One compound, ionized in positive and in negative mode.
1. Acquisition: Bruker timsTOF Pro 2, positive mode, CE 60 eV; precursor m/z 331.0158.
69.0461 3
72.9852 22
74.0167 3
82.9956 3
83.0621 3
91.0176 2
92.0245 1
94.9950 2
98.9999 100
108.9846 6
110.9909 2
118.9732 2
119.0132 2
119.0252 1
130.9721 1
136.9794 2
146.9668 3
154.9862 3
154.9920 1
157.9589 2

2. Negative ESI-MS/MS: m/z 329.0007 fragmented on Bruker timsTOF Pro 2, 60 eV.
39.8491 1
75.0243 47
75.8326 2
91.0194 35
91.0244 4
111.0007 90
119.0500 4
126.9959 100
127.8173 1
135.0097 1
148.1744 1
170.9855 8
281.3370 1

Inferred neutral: 330.0085 from 331.0158 as [M+H]+; 330.0080 from 329.0007 as [M-H]-
1. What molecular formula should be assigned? C12H11ClN2O5S
2. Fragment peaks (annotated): from the [M-H]- precursor, 126.9959 C6H4ClO-, 111.0007 C6H4Cl-, 91.0194 C6H3O-, 75.0243 C6H3-
3. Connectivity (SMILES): CCc1oncc1NS(=O)(=O)c1ccc(C(=O)O)c(Cl)c1
4. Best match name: 2-chloro-4-[(5-ethyl-1,2-oxazol-4-yl)sulfamoyl]benzoic acid
